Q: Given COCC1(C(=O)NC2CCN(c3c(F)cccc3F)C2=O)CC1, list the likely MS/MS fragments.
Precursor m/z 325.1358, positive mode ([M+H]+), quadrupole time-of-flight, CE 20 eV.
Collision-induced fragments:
325.136(51) (C16H19F2N2O3+)
307.126(65) (C16H17F2N2O2+)
293.110(100) (C15H15F2N2O2+)
275.099(11) (C15H13F2N2O+)
265.115(3) (C14H15F2N2O+)
213.085(3) (C10H11F2N2O+)
196.058(19) (C10H8F2NO+)
142.047(3) (C7H6F2N+)
124.076(10)
113.061(35) (C6H9O2+)
81.034(8)
Ion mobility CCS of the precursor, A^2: 171.1
